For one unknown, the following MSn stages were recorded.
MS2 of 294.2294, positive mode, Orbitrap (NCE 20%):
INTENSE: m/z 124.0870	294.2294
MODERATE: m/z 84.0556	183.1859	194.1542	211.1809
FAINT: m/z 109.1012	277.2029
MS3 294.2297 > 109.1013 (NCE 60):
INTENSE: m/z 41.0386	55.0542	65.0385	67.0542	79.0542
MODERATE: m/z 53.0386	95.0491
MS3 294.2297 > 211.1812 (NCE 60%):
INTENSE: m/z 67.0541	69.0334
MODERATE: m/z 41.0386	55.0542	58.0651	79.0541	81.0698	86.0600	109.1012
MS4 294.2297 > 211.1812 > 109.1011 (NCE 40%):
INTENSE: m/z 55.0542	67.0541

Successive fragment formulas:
C15H28N5O+ -(C7H15N5O)-> C8H13+
C15H28N5O+ -(C3H5N3)-> C12H23N2O+ -(C4H10N2O)-> C8H13+
1. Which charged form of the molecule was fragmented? [M+H]+
2. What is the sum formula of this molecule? C15H27N5O
3. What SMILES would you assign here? CC(C)(C(=O)NCC1CCC(CN)CC1)n1ccc(N)n1
